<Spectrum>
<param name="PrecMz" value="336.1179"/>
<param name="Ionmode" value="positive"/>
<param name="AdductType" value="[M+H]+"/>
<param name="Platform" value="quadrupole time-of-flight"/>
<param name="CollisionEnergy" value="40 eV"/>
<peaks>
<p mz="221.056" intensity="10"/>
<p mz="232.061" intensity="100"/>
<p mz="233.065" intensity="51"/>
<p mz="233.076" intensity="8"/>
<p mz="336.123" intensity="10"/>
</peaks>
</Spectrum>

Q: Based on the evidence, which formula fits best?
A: C16H18FN3O2S
Q: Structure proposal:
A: NC(CO)C(=O)NC1CCCc2nc(-c3ccc(F)cc3)sc21
